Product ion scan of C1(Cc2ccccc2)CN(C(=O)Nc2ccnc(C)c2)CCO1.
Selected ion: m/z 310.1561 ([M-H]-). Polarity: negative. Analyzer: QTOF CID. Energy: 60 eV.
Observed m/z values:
mz,intensity,formula
84.0450,123,C4H6NO-
107.0609,999,C6H7N2-
119.0506,122,C8H7O-
CCS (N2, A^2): 204.6
